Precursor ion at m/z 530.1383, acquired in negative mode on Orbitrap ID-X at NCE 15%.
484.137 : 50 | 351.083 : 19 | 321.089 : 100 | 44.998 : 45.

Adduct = [M+HCOO]-
Formula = C27H23N3O4S
Groups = amide, methoxy, thioether, benzene ring, furan, pyrimidine
Smiles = C(Sc1nc2c(oc3ccccc32)c(=O)n1Cc1cccc(OC)c1)C(=O)NCc1ccccc1
